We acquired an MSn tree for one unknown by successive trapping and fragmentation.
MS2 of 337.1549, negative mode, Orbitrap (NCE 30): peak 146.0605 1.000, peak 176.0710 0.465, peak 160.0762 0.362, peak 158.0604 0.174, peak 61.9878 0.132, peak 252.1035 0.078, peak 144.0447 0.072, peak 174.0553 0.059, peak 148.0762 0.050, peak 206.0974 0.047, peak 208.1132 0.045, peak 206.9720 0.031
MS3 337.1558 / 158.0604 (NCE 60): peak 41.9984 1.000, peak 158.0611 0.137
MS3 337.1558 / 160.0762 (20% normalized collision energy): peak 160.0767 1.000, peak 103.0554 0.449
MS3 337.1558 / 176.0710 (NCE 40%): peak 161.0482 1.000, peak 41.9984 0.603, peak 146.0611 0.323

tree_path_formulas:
C20H21N2O3-, minus C10H13NO2 gives C10H8NO-
C20H21N2O3-, minus C10H11NO2 gives C10H10NO-
C20H21N2O3-, minus C10H11NO gives C10H10NO2-
Question: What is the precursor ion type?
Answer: [M-H]-
Question: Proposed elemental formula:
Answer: C20H22N2O3
Question: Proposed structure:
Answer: CNC(=O)c1cccc(CCNC(=O)c2cccc3c2CCOC3)c1
